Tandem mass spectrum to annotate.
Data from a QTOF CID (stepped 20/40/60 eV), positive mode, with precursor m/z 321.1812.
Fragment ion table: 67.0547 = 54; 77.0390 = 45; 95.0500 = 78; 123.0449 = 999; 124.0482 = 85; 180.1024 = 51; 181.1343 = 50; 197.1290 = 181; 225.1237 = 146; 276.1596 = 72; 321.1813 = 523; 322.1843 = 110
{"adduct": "[M+H]+", "precursor_ion": "C17H25N2O4+", "formula": "C17H24N2O4", "rdbe": "7", "groups": "amide; piperidine; furan", "smiles": "CCc1ccoc1C(=O)N1CCC(C2CCC(C(N)=O)O2)CC1", "name": "(2R,5S)-5-[1-(3-ethylfuran-2-carbonyl)piperidin-4-yl]oxolane-2-carboxamide"}
